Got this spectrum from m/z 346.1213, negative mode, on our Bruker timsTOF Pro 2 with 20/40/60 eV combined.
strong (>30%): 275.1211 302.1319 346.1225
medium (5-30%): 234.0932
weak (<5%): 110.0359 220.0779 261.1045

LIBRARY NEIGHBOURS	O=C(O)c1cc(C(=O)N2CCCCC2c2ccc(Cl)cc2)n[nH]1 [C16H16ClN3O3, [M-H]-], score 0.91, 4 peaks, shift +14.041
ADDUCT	[M-H]-
NEUTRAL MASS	347.1281
FORMULA	C17H18FN3O4
FRAGMENTS	302.1319 C16H17FN3O2-, 234.0932 C13H13FNO2-, 110.0359 C4H4N3O-
NEUTRAL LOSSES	CO2 (carbon dioxide) to 302.1319
SMILES	COc1c(F)cccc1CC1CCCN1C(=O)c1cc(C(=O)O)[nH]n1
NAME	3-{2-[(3-fluoro-2-methoxyphenyl)methyl]pyrrolidine-1-carbonyl}-1H-pyrazole-5-carboxylic acid
